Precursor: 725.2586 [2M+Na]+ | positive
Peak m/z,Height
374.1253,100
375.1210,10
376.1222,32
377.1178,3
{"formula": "C17H22ClN3O3", "instrument": "Bruker timsTOF Pro 2", "collision_energy": "stepped 20/40/60 eV", "ccs": "262.4"}
